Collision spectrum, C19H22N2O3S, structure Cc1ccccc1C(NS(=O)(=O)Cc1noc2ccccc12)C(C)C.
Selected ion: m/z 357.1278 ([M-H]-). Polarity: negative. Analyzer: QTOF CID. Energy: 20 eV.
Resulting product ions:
Intense [> 30 %]: 293.166,357.129. Moderate [5–30 %]: 106.043,117.035,118.030,118.042,120.046,134.038,147.117,148.041,182.028,226.090,265.161,309.161. Faint [≤ 5 %]: 145.102,266.157.
Ion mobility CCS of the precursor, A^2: 180.6
